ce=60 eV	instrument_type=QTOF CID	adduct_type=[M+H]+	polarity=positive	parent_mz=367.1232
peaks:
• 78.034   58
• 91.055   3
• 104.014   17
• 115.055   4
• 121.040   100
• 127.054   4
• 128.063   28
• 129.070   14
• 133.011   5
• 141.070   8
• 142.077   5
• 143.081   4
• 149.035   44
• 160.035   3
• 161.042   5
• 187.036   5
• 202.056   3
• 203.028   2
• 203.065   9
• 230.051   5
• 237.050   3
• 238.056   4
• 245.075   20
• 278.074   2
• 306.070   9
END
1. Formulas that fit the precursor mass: C10H19ClN8O5 (-2.1 ppm), C19H18N4O2S (+2.4 ppm), C18H20ClFN2O3 (+3.5 ppm), C15H20F2O8 (+9.0 ppm); 123 CHNOPSFCl formulas within 10 ppm
2. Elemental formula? C19H18N4O2S
3. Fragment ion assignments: 306.070 C17H12N3OS+, 245.075 C13H13N2OS+, 230.051 C12H10N2OS+, 203.065 C11H11N2S+, 149.035 C7H5N2O2+, 121.040 C6H5N2O+, 104.014 C6H2NO+, 78.034 C5H4N+
4. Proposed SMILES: CC(C)c1sc(NC(=O)c2ccc(C(N)=O)nc2)nc1-c1ccccc1
5. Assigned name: N5-[4-phenyl-5-(propan-2-yl)-1,3-thiazol-2-yl]pyridine-2,5-dicarboxamide
